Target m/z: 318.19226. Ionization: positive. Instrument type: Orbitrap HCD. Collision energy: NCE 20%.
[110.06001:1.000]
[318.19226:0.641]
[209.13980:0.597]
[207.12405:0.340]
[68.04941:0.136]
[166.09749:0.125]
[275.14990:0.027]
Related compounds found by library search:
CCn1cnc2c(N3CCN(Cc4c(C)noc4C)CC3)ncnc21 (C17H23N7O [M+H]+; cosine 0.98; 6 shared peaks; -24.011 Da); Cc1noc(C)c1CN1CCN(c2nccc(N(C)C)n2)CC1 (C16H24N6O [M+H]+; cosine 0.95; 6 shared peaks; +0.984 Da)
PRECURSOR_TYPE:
[M+H]+
Uncharged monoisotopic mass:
317.1852
Candidate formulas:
C16H23N5O2 (-0.6 ppm), C16H31NOS2 (+0.9 ppm), C15H27NO6 (+3.6 ppm), C13H24FN5O3 (-4.2 ppm); 9 CHNOPSFCl formulas within 5 ppm
Which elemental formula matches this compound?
C16H23N5O2
Canonical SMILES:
COc1cc(C)nc(N2CCN(Cc3c(C)noc3C)CC2)n1
